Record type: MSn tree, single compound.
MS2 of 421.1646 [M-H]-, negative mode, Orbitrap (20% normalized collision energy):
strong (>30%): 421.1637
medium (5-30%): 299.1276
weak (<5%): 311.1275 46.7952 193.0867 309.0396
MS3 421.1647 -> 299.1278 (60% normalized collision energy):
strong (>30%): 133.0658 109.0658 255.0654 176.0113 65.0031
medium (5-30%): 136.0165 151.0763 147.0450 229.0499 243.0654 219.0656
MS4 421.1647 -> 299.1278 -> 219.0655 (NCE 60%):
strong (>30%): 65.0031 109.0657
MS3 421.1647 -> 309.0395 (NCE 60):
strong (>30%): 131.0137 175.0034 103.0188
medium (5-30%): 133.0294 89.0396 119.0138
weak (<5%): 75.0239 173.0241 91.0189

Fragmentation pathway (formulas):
C25H25O6- -(C7H6O2)-> C18H19O4-
C25H25O6- -(C8H16)-> C17H9O6-
Assigned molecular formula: C25H26O6. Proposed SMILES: CC(C)=CCc1c(-c2ccc(O)cc2O)oc2c(CC=C(C)C)c(O)cc(O)c2c1=O. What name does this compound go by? Mulberrin. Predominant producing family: Moraceae.
